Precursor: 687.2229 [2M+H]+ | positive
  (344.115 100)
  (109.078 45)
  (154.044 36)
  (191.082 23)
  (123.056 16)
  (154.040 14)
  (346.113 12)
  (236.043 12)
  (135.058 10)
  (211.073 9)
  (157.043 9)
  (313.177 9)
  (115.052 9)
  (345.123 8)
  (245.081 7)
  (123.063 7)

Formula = C18H18ClN3O2
Name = 2-(3-chlorophenyl)-1-methyl-5-oxo-N-[(pyridin-3-yl)methyl]pyrrolidine-3-carboxamide
Smiles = N(Cc1cccnc1)C(=O)C1CC(=O)N(C)C1c1cccc(Cl)c1
Instrument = Bruker timsTOF Pro 2
Collision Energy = 60 eV
Ccs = 259.4
